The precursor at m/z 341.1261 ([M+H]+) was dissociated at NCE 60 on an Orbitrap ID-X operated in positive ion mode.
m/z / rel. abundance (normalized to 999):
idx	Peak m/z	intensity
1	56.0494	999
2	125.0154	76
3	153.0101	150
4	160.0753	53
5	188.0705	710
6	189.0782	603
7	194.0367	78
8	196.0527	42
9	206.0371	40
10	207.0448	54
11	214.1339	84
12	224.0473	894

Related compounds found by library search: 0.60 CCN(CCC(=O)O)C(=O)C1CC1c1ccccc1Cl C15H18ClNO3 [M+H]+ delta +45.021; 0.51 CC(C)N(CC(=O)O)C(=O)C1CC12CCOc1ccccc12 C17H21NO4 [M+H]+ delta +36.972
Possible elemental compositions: C14H23ClF2N2OS (+0.2 ppm), C20H15F3N2 (+0.3 ppm), C16H21ClN2O4 (-0.5 ppm), C9H21ClN8O2S (-2.5 ppm); 33 CHNOPSFCl formulas within 5 ppm
What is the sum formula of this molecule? C16H21ClN2O4
Formula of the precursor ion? C16H22ClN2O4+
Formula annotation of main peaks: 224.0473 C11H11ClNO2+; 196.0527 C10H11ClNO+; 194.0367 C10H9ClNO+; 188.0705 C11H10NO2+; 160.0753 C10H10NO+; 153.0101 C8H6ClO+; 125.0154 C7H6Cl+; 56.0494 C3H6N+
Substructure-indicative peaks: 125.0154 = chlorobenzyl
Compute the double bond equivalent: 7
Identify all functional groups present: lactam; carbamate; benzene ring; aryl chloride
Structure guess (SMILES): C(=O)(NCCN1Cc2cc(Cl)ccc2OCC1=O)OC(C)(C)C
